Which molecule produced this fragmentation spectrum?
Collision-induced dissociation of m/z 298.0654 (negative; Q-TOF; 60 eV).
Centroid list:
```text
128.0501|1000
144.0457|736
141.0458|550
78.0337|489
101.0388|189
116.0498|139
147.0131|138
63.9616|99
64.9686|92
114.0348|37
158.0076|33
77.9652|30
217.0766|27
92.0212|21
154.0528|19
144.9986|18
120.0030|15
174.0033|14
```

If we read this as [M-H]-, the neutral should be 298.0654 + 1.0073 = 299.0727 Da.
48 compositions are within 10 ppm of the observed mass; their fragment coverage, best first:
C15H13N3O2S -0.6 ppm, 97%
C12H14FN3O3S -4.4 ppm, 97%
C13H18NO3PS -6.1 ppm, 97%
C7H15ClFN7OS -1.5 ppm, 96%
C7H12ClF2N7O2 +5.9 ppm, 96%
Tied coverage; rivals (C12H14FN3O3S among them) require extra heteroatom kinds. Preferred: C15H13N3O2S, -0.6 ppm, RDBE 11.
My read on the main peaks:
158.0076 C9H4NS-, loss of C6H8N2O2
147.0131 C8H5NS-, loss of C7H7N2O2
78.0337 C5H4N-, loss of C10H8N2O2S
64.9686 HO2S-, loss of C15H11N3
63.9616 O2S-, loss of C15H12N3
Thus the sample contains N-[(pyridin-3-yl)methyl]isoquinoline-5-sulfonamide (C15H13N3O2S), drawn as O=S(=O)(NCc1cccnc1)c1cccc2cnccc12.
